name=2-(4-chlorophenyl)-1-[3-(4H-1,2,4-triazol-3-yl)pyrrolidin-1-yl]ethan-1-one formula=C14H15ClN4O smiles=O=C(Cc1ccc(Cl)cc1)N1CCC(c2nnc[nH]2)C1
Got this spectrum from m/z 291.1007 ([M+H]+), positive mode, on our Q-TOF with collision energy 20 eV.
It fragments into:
- Mz = 291.102; height = 98
- Mz = 273.091; height = 8
- Mz = 139.099; height = 100
- Mz = 125.016; height = 10
- Mz = 110.072; height = 4
